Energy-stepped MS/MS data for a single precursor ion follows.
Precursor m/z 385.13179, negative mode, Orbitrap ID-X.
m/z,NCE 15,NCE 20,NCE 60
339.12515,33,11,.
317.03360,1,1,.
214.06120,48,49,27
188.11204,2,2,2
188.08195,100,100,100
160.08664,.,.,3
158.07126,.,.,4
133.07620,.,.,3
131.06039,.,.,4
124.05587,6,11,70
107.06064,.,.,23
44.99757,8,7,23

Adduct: [M+HCOO]-
Formula: C18H17FN4O2
Smiles: Cc1ccn2c(=O)c(NC(=O)Nc3ccc(C)c(F)c3)c(C)nc2c1
